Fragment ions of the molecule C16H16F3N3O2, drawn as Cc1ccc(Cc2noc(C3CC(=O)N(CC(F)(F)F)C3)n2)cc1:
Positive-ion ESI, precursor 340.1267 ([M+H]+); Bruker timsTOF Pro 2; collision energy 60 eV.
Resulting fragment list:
77.039 <42> C6H5+
79.054 <38> C6H7+
83.010 <6> C2H2F3+
91.055 <2> C7H7+
92.031 <5> C3H4F2N+
93.070 <5> C7H9+
96.045 <3> C5H6NO+
103.055 <27> C8H7+
105.070 <100> C8H9+
110.021 <11> C3H3F3N+
112.037 <4> C3H5F3N+
120.081 <23>
130.066 <8>
131.068 <8>
132.069 <52>
138.053 <3> C5H7F3N+
145.076 <2> C9H9N2+
146.041 <3> C6H6F2NO+
146.084 <2> C9H10N2+
147.092 <25> C9H11N2+
